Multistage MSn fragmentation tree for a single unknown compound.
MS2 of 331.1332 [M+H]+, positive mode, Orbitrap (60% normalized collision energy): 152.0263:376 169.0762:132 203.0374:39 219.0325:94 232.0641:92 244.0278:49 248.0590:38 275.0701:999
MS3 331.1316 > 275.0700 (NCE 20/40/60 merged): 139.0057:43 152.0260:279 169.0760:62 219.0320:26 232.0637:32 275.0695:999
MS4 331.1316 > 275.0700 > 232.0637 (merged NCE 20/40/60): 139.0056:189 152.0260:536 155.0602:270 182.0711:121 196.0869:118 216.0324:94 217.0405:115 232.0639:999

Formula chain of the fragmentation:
C17H20ClN4O+ -(C4H8)-> C13H12ClN4O+ -(CHNO)-> C12H11ClN3+
Formula	C17H19ClN4O
Smiles	CCCCOc1nnc(C)c2c(C)n(-c3ccccc3Cl)nc12
